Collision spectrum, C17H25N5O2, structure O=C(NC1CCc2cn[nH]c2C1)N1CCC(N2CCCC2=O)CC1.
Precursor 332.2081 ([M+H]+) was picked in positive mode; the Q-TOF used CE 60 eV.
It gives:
less abundant (5-30%): 195.1139 [C10H15N2O2+],152.1080 [C9H14NO+],121.0766 [C7H9N2+],96.0815 [C6H10N+],94.0658 [C6H8N+],86.0607 [C4H8NO+],84.0814 [C5H10N+]
abundant (>30%): 124.0765 [C7H10NO+]
